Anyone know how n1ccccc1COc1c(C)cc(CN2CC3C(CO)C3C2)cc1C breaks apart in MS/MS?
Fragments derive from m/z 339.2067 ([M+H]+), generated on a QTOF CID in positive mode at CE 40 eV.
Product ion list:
- s (over 30%): 92.0500
- m (5 to 30%): 198.1286	211.0995	226.1232
- w (up to 5%): 65.0389	105.0705	131.0741	133.0663	182.0969	183.1044	197.0833	210.0909	224.1078
CCS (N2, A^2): 190.9
